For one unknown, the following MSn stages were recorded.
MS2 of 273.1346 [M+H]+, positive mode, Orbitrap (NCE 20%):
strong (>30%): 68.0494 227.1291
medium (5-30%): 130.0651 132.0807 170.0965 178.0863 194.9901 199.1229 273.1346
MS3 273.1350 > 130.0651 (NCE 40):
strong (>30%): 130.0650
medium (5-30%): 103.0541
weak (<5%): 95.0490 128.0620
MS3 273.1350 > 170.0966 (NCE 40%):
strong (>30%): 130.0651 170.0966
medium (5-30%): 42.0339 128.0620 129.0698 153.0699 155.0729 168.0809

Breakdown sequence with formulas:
C14H17N4O2+ -(C5H9N3O2)-> C9H8N+
- Which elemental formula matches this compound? C14H16N4O2
- Assigned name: 2-[(1-methyl-1H-1,2,3-triazol-4-yl)methyl]-1,2,3,4-tetrahydroisoquinoline-3-carboxylic acid
- Translate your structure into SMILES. c1ccc2c(c1)CN(Cc1cn(C)nn1)C(C(=O)O)C2
